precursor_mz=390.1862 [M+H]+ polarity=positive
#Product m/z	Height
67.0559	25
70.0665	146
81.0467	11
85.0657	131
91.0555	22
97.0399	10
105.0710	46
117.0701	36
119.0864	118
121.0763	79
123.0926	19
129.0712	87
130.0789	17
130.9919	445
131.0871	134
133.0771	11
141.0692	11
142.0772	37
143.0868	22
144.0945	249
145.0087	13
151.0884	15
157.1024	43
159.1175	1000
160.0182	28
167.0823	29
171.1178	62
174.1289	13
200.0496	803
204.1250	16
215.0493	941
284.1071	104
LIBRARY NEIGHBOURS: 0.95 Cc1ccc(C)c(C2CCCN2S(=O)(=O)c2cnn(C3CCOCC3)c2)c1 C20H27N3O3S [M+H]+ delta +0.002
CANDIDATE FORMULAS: C12H29ClFN7O2S (+3.4 ppm), C20H27N3O3S (+4.1 ppm), C22H28FNO2S (-9.1 ppm); 88 CHNOPSFCl formulas within 10 ppm
FORMULA: C20H27N3O3S
FRAGMENTS: 159.1175 C12H15+, 144.0945 C11H12+, 131.0871 C10H11+, 130.9919 C3H3N2O2S+, 129.0712 C10H9+, 119.0864 C9H11+, 85.0657 C5H9O+, 70.0665 C4H8N+
SMILES: Cc1cccc(C2CCCN2S(=O)(=O)c2cnn(C3CCOCC3)c2)c1C
INSTRUMENT: Bruker timsTOF Pro 2
COLLISION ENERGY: 40 eV
CCS: 188.9
